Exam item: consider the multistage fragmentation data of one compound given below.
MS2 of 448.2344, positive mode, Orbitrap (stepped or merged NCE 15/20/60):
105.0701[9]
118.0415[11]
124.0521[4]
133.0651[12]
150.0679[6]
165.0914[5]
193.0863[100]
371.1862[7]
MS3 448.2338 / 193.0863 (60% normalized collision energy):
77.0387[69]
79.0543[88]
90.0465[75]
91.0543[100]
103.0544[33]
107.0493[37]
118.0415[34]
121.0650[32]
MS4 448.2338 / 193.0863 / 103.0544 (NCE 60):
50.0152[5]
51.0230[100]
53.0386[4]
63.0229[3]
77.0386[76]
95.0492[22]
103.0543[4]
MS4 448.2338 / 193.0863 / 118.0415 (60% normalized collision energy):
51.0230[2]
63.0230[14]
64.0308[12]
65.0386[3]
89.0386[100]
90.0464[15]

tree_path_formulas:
C24H34NO7+, minus C13H21NO4 gives C11H13O3+, minus C3H6O3 gives C8H7+
C24H34NO7+, minus C13H21NO4 gives C11H13O3+, minus C3H7O2 gives C8H6O+
adduct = [M+NH4]+
formula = C24H30O7
class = Benzenoids > Benzene and substituted derivatives > Benzyloxycarbonyls
np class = Shikimates and Phenylpropanoids; Lignans; Neolignans
smiles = c1(OC)cc(C(OC(C)=O)C(C)Oc2c(OC)cc(CC=C)cc2OC)ccc1OC
name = Maceneolignan H
reported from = Myristica fragrans
